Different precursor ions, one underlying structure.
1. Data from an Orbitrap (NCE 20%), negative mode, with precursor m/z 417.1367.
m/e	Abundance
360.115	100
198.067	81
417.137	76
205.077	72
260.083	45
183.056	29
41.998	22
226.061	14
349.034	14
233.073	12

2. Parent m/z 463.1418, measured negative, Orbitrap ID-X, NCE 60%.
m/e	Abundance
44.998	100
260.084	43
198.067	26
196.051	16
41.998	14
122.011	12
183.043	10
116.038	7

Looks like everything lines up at 418.1440 from 417.1367 as [M-H]-; 418.1436 from 463.1418 as [M+HCOO]- neutral.
Formula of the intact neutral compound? C23H19FN4O3. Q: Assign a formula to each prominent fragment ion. from the [M+HCOO]- precursor, 260.084 C13H11FN3O2-; 198.067 C11H8N3O-; 196.051 C11H6N3O-; 116.038 C7H4N2-; 41.998 CNO-. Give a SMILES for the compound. Fc1ccc(C2C(c3nc(-c4cccc(C(=O)NCC#C)c4)no3)CC(=O)N2C)cc1.
